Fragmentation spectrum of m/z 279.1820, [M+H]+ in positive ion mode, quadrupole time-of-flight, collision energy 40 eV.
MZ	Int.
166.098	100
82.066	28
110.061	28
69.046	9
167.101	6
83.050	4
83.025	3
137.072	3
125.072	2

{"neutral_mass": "278.1743", "formula": "C14H22N4O2", "smiles": "Cc1noc(C2CCN(CC(=O)N(C)CC3CC3)C2)n1"}
